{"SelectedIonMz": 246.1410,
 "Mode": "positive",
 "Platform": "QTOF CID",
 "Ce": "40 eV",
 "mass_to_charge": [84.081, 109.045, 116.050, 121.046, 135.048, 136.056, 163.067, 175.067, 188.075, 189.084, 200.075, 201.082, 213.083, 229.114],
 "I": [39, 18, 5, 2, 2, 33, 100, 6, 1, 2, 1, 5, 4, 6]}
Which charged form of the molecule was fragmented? [M+H]+
What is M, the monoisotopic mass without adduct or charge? 245.1328
Predicted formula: C14H16FN3
Formula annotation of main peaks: 229.114 C14H14FN2+, 175.067 C10H8FN2+, 163.067 C9H8FN2+, 109.045 C7H6F+, 84.081 C5H10N+
Neutral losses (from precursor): H3N (ammonia) to 229.114
Index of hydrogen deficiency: 8
Annotated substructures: secondary amine; benzene ring; piperidine; imidazole; aryl fluoride
2D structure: Fc1cccc(-c2c[nH]c(C3CCCCN3)n2)c1
Proper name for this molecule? 2-[4-(3-fluorophenyl)-1H-imidazol-2-yl]piperidine
